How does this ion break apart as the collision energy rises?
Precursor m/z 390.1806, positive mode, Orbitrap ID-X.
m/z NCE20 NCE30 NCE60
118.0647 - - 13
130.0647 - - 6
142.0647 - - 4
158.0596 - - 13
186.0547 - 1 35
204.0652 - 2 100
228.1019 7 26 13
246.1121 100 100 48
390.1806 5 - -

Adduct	[M+H]+
Fragments	158.0596 C10H8NO+
Formula	C23H23N3O3
Smiles	CCCn1cc(-c2nc(-c3ccccc3OCC)no2)c(=O)c2cc(C)ccc21
